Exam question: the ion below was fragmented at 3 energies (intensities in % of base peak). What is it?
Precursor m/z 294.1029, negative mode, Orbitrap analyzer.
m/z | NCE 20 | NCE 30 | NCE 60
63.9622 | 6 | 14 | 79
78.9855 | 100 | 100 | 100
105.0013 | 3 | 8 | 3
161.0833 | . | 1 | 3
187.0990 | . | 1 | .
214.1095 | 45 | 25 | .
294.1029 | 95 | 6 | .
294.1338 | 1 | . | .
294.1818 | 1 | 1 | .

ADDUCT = [M-H]-
FRAGMENTS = 214.1095 C11H12N5-, 78.9855 CH3O2S-, 63.9622 O2S-
FORMULA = C12H17N5O2S
SMILES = CCCc1cc(N2CC(S(C)(=O)=O)C2)n2ncnc2n1
